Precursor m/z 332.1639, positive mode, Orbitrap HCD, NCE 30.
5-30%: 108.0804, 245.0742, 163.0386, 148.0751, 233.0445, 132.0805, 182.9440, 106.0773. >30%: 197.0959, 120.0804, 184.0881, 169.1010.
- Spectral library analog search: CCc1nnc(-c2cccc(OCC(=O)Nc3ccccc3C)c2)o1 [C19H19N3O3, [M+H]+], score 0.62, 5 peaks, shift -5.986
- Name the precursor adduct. [M+H]+
- What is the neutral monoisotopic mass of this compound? 331.1572
- Molecular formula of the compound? C22H21NO2
- Report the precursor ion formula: C22H22NO2+
- Which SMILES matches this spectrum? Cc1ccc(-c2ccc(OCC(=O)Nc3cccc(C)c3)cc2)cc1
